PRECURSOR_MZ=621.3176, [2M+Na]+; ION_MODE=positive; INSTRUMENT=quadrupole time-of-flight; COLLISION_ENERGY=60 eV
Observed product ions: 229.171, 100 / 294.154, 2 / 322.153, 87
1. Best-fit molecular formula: C17H21N3O2
2. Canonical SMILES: CCc1ccc(-c2noc(C(=O)N3CCC(C)CC3)n2)cc1
